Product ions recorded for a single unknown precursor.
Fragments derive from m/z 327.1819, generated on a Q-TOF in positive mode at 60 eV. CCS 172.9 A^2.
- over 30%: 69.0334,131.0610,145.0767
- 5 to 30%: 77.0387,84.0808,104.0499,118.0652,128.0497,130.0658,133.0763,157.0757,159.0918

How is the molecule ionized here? [M+H]+
State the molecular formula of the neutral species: C18H22N4O2
Connectivity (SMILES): C(NC(=O)C1CC1)C(=O)N1CCCN(c2ccccc2C#N)CC1
Title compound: N-{2-[4-(2-cyanophenyl)-1,4-diazepan-1-yl]-2-oxoethyl}cyclopropanecarboxamide
